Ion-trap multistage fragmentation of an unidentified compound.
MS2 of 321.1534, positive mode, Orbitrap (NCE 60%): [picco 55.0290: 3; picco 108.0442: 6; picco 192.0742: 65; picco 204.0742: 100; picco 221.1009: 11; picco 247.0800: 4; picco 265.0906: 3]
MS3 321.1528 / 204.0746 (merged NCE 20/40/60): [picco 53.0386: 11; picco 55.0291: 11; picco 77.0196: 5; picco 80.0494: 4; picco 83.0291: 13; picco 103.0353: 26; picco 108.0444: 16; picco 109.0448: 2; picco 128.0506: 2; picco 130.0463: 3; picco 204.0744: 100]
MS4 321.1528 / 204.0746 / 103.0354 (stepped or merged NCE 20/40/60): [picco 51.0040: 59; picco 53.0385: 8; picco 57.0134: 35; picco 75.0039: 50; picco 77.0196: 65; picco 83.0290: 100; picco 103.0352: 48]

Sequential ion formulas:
C13H20F3N4O2+, minus C5H11NO2 gives C8H9F3N3+, minus C3H4FN3 gives C5H5F2+
ADDUCT	[M+H]+
FORMULA	C13H19F3N4O2
SMILES	CC(C)(C)OC(=O)NCc1nnc2n1CC(C(F)(F)F)CC2
